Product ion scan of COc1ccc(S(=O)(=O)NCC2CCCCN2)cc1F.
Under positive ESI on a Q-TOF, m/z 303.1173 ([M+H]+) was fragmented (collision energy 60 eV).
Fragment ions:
74.016 = 86
75.023 = 299
77.039 = 571
79.054 = 163
81.070 = 139
84.081 = 786
95.029 = 1000
97.045 = 137
98.097 = 234
110.016 = 576
125.040 = 322
141.035 = 255
CCS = 170.5
